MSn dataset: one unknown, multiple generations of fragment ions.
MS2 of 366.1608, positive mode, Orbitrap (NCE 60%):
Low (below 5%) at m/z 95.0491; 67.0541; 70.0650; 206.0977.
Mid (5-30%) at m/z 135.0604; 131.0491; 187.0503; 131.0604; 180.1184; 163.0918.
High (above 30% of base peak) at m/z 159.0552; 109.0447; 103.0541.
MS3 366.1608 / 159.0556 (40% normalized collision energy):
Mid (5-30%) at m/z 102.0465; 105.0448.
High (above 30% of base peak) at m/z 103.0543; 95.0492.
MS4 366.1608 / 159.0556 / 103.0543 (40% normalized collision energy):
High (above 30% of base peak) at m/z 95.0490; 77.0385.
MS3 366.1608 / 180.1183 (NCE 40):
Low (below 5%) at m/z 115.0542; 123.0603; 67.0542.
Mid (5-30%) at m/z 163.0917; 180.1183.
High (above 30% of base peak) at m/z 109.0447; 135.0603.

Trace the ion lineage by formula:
C21H21FN3O2+, minus C12H14FNO gives C9H7N2O+, minus CN2O gives C8H7+
C21H21FN3O2+, minus C10H6N2O2 gives C11H15FN+
Q: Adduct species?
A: [M+H]+
Q: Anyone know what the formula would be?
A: C21H20FN3O2
Q: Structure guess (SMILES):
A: O=C(Cc1n[nH]c(=O)c2ccccc12)N1CCCC1Cc1ccc(F)cc1
